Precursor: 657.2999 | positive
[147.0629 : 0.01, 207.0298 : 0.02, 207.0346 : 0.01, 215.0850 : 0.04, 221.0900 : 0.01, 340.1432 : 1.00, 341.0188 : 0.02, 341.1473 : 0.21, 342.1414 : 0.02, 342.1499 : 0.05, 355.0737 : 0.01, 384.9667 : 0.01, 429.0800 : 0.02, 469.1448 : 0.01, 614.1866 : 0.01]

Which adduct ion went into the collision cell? [2M+Na]+. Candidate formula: C17H20FN3O2. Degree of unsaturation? 9. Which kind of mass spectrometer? Bruker timsTOF Pro 2. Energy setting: stepped 20/40/60 eV.
